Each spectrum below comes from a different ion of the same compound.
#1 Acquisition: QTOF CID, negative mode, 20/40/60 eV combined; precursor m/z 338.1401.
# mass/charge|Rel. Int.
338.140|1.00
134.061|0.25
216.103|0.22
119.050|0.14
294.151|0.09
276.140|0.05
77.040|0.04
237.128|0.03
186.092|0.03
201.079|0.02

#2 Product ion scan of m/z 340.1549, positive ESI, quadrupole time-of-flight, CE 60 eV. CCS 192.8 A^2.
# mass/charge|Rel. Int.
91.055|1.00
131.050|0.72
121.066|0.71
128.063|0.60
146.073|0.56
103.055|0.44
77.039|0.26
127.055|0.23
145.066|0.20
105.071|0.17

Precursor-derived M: 339.1474 from 338.1401 as [M-H]-, 339.1476 from 340.1549 as [M+H]+.
{"formula": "C20H21NO4", "fragments": "from the [M-H]- precursor, 294.151 C19H20NO2-, 276.140 C19H18NO-, 216.103 C13H14NO2-, 134.061 C8H8NO-, 119.050 C8H7O-", "smiles": "COc1cccc(C2CC(N(C)C(=O)c3ccc(C(=O)O)cc3)C2)c1"}
